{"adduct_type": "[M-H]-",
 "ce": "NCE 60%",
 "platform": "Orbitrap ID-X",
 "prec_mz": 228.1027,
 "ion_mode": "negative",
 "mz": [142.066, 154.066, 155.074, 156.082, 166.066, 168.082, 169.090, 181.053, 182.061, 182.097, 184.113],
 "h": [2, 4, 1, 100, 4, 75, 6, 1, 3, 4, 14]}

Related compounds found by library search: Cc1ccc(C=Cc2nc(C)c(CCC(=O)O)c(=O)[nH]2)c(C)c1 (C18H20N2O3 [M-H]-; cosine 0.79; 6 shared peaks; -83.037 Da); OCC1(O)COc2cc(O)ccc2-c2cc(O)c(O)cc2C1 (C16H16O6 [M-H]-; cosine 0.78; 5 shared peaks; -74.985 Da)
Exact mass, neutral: 229.1103
Formulas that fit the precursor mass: C14H15NO2 (-1.3 ppm), C7H15N7S (-4.3 ppm), C9H15F4NO (+4.4 ppm); 6 CHNOPSFCl formulas within 5 ppm
Anyone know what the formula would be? C14H15NO2
Sum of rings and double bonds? 8
Deduced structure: O=C(O)CC1CCCc2c1[nH]c1ccccc21
